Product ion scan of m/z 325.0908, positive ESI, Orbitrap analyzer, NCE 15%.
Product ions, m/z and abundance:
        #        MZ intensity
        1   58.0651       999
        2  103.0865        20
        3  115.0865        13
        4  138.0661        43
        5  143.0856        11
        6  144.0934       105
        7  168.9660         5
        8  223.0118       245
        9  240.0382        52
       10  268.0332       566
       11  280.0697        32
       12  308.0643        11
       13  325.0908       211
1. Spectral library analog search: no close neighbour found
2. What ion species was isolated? [M+H]+
3. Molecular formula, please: C15H21BrN2O
4. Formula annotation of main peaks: 280.0697 C14H19BrN+; 268.0332 C12H15BrNO+; 240.0382 C11H15BrN+; 223.0118 C11H12Br+; 144.0934 C11H12+; 58.0651 C3H8N+
5. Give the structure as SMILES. c1ccc(CC2(CNC(=O)C(C)(C)N)CC2)cc1Br
